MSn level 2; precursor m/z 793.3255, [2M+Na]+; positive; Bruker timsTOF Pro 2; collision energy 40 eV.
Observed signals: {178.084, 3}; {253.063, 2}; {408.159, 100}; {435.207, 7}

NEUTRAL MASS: 385.1689
FORMULA: C22H24FNO4
FRAGMENTS: 408.159 C22H24FNNaO4+, 178.084 C8H13NNaO2+
SMILES: Cc1ccc(-c2ccc(C(=O)N(CCC(=O)O)C3CCOCC3)c(F)c2)cc1
NAME: 3-(1-{3-fluoro-4'-methyl-[1,1'-biphenyl]-4-yl}-N-(oxan-4-yl)formamido)propanoic acid
